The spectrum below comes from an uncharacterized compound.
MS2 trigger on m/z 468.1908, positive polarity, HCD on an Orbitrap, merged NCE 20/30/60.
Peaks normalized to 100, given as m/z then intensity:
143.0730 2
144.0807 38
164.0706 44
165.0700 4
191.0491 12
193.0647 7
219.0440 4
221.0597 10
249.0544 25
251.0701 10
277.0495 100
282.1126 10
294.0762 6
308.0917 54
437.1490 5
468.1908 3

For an [M+H]+ ion, the uncharged species has mass 468.1908 - 1.0073 = 467.1835 Da.
Exam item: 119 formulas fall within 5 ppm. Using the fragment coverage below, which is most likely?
C22H26N7O3P +0.1 ppm, 98%
C23H26ClN7O2 -0.3 ppm, 100%
C28H25N3O4 -2.1 ppm, 100%
Candidate C28H25N3O4 preferred (-2.1 ppm, RDBE 18); candidates such as C23H26ClN7O2 achieve the same coverage only with more heteroatom kinds.
Main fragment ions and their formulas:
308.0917 C18H14NO4+, loss of C10H12N2
277.0495 C17H9O4+, loss of C11H17N3
249.0544 C16H9O3+, loss of C12H17N3O
164.0706 C9H10NO2+, loss of C19H16N2O2
144.0807 C10H10N+, loss of C18H16N2O4
Taken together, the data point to c1ccc2c(CCNC(=O)C3c4ccccc4C(=O)N(C)C3c3ccc4c(c3)OCO4)c[nH]c2c1 (C28H25N3O4).
